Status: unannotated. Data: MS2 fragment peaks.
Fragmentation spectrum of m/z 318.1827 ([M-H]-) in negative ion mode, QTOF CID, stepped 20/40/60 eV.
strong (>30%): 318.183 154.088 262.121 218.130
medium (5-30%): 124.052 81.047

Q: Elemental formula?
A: C17H25N3O3
Q: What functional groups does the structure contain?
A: ester, amide, pyrrolidine, imidazole
Q: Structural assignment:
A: Cc1nc(C(=O)N2CC3CCCC3(C(=O)OC(C)(C)C)C2)c[nH]1
